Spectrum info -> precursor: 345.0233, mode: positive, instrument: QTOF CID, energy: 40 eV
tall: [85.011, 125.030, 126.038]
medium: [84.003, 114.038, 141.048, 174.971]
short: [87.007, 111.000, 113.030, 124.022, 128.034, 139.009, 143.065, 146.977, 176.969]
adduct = [M+H]+
formula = C14H14Cl2N2O2S
smiles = Cc1nc(CCNC(=O)COc2cc(Cl)ccc2Cl)cs1
